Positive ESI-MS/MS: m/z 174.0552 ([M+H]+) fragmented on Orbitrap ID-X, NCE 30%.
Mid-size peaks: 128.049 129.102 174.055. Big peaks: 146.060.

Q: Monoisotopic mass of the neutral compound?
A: 173.0477
Q: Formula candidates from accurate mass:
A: C10H7NO2 (+1.4 ppm), C5H10F3NS (-3.9 ppm)
Q: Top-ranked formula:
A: C10H7NO2
Q: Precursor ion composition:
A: C10H8NO2+
Q: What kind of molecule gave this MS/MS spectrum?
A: Organoheterocyclic compounds > Quinolines and derivatives > Quinoline carboxylic acids
Q: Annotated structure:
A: O=C(O)c1ccc2ccccc2n1
Q: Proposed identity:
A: Quinoline-2-carboxylic acid
